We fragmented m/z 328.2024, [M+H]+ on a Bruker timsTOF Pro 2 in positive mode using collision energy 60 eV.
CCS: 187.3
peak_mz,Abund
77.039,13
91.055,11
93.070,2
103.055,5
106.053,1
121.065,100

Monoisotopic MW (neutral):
327.1947
Determine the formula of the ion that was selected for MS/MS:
C19H26N3O2+
What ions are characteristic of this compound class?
91.055 = benzyl/tropylium, 77.039 = phenyl
What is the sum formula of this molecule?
C19H25N3O2
Total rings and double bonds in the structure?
9
Report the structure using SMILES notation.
c1cn2c(n1)CC(C(=O)NCc1ccc(OCCC)cc1C)CC2
Any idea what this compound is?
N-[(2-methyl-4-propoxyphenyl)methyl]-5H,6H,7H,8H-imidazo[1,2-a]pyridine-7-carboxamide
